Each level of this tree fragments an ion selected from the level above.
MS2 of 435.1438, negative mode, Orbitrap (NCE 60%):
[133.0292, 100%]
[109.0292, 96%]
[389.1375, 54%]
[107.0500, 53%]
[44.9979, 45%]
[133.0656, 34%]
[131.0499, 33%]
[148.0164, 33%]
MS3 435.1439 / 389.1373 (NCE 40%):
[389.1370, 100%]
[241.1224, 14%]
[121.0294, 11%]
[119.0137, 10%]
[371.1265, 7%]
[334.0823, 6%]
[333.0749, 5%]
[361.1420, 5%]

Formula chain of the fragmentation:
C25H23O7-, minus CH2O2 gives C24H21O5-
Adduct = [M-H]-
Formula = C25H24O7
Class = Isoflavonoids / Isoflavans
Smiles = CC(C)=CCc1c2c(c(O)c3c1OC1Oc4cc(O)ccc4C1(O)C3=O)C=CC(C)(C)O2
Name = Erysenegalensein J
